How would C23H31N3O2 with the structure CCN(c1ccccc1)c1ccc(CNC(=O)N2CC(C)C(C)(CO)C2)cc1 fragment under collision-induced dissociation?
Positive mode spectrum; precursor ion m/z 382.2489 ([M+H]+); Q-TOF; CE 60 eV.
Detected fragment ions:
77.039 9
91.054 15
104.050 12
105.070 6
117.057 6
118.065 7
132.081 5
167.073 18
168.082 7
169.089 17
180.081 47
181.089 49
182.097 100
194.097 13
195.104 19
210.128 96
